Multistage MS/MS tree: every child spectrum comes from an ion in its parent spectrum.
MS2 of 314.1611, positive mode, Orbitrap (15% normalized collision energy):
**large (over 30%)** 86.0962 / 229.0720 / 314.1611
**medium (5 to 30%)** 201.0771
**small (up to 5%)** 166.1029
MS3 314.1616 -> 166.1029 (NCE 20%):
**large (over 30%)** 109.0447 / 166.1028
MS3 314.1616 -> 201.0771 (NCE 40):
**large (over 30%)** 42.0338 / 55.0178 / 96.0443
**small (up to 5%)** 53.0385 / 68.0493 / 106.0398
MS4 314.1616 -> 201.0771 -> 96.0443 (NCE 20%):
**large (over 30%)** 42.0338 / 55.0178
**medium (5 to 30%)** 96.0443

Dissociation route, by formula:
C16H20N5O2+ -(C6H11NO)-> C10H9N4O+ -(C5H3N3)-> C5H6NO+
Precursor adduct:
[M+H]+
Molecular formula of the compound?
C16H19N5O2
Translate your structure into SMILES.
Cc1nc(-c2ncccn2)[nH]c(=O)c1CC(=O)N1CCC(C)C1
